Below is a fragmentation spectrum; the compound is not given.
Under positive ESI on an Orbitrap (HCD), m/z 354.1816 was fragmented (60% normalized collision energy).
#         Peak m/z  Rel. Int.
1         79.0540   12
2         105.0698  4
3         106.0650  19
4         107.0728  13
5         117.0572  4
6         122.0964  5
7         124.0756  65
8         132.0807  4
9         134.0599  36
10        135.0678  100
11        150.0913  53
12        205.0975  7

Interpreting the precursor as [M+H]+ gives M = 354.1816 - 1.0073, i.e. 353.1743 Da.
At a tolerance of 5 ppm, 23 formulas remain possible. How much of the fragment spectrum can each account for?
C13H23N9OS -0.9 ppm, 100%
C20H23N3O3 +1.1 ppm, 100%
C17H24FN3O4 -2.2 ppm, 100%
C15H24ClN7O +3.5 ppm, 100%
C14H24N7O2P +4.0 ppm, 100%
Result: C20H23N3O3 (+1.1 ppm, RDBE 11). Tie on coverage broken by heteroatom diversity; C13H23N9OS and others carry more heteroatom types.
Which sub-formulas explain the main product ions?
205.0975 C11H13N2O2+, loss of C9H11NO
150.0913 C9H12NO+, loss of C11H12N2O2
135.0678 C8H9NO+, loss of C12H15N2O2
134.0599 C8H8NO+, loss of C12H16N2O2
122.0964 C8H12N+, loss of C12H12N2O3
107.0728 C7H9N+, loss of C13H15N2O3
106.0650 C7H8N+, loss of C13H16N2O3
105.0698 C8H9+, loss of C12H15N3O3
79.0540 C6H7+, loss of C14H17N3O3
Substructure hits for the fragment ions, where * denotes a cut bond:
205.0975 *C(=O)CC(*)C(=O)NCc1cccc(C)n1
150.0913 *CN(*)c1cc(C)ccc1OC
135.0678 *N(*)c1cc(C)ccc1OC
134.0599 *N(*)c1cc(C)ccc1OC
The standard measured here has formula C20H23N3O3 and structure COc1ccc(C)cc1N1CC(C(=O)NCc2cccc(C)n2)CC1=O.
